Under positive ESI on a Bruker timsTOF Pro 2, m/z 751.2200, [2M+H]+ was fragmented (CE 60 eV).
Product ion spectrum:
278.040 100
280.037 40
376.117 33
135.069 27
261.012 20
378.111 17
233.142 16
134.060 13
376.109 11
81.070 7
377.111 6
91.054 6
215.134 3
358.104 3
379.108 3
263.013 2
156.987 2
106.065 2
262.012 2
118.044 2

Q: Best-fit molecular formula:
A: C20H22ClNO2S
Q: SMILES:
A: O=C(NC1CCC(O)CC1)c1ccc(CSc2ccc(Cl)cc2)cc1
Q: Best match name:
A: 4-{[(4-chlorophenyl)sulfanyl]methyl}-N-(4-hydroxycyclohexyl)benzamide
